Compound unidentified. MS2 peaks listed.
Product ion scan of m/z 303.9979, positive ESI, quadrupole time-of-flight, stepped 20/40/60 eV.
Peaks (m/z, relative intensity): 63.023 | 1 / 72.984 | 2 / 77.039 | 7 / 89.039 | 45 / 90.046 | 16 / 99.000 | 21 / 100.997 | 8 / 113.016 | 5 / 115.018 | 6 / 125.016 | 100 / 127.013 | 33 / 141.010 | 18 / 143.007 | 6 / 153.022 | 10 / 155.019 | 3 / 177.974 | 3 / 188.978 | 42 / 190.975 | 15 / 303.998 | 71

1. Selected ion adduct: [M+H]+
2. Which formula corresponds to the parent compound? C10H10ClN3O2S2
3. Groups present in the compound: aniline nitrogen; sulfonamide; benzene ring; aryl chloride
4. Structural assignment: Cc1ccc(S(=O)(=O)Nc2nnc(C)s2)c(Cl)c1
